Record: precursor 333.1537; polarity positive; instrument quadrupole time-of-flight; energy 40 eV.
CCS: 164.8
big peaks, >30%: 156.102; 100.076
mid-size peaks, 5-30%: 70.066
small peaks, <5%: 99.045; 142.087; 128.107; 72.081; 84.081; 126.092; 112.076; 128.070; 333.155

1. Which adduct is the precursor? [M+H]+
2. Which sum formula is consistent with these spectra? C14H19F3N4O2
3. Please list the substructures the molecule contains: tertiary amine; aniline nitrogen; morpholine; pyrimidine; trifluoromethyl
4. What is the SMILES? Cc1cc(C(F)(F)F)nc(NCC23COCCN2CCOC3)n1
